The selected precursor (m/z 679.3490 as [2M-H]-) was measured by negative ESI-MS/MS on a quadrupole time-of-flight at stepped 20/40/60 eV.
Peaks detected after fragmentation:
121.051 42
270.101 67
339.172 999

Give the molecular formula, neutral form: C20H24N2O3. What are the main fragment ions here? 339.172 C20H23N2O3-.
